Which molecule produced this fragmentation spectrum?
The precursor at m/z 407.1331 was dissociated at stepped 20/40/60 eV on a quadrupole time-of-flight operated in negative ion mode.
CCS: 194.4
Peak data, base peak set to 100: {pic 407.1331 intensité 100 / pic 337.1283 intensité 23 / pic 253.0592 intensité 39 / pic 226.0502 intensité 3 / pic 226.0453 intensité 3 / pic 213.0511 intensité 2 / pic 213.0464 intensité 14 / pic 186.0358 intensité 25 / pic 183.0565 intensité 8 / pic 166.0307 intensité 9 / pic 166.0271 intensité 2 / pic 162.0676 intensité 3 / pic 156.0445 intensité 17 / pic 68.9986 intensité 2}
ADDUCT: [M-H]-
PRECURSOR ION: C19H18F3N4O3-
FORMULA: C19H19F3N4O3
GROUPS: amide, benzene ring, trifluoromethyl
SMILES: Cc1cc(=O)c(C(=O)NC2CCCC2C(N)=O)nn1-c1ccccc1C(F)(F)F
NAME: N-(2-carbamoylcyclopentyl)-6-methyl-4-oxo-1-[2-(trifluoromethyl)phenyl]-1,4-dihydropyridazine-3-carboxamide
